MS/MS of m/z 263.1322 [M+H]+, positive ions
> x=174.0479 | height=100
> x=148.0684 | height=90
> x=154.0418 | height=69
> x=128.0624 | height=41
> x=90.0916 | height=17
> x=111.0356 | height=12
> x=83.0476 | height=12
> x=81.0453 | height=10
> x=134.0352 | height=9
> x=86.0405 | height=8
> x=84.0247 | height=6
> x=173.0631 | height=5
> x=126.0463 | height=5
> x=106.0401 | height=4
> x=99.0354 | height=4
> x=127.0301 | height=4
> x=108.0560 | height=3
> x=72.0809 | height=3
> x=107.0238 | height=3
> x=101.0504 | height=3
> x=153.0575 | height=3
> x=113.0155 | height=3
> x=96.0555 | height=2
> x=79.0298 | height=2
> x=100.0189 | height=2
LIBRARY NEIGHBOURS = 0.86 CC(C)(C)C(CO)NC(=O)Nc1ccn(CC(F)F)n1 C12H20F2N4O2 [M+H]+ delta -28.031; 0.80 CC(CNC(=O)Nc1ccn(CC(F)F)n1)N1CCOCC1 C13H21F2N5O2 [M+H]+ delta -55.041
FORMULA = C10H16F2N4O2
SMILES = CCC(CO)NC(=O)Nc1ccn(CC(F)F)n1
INSTRUMENT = Bruker timsTOF Pro 2
COLLISION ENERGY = 40 eV
CCS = 155.3
